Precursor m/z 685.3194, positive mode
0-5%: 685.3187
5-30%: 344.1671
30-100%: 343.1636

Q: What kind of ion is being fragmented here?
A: [2M+H]+
Q: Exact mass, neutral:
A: 342.1555
Q: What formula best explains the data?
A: C17H21F3N2O2
Q: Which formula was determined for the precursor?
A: C34H43F6N4O4+
Q: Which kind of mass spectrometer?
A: Bruker timsTOF Pro 2
Q: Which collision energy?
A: 20 eV
Q: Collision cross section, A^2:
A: 245.9
